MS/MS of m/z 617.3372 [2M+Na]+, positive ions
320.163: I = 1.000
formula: C19H23NO2
fragments: 320.163 C19H23NNaO2+
instrument: Bruker timsTOF Pro 2
collision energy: 20 eV
ccs: 253.4
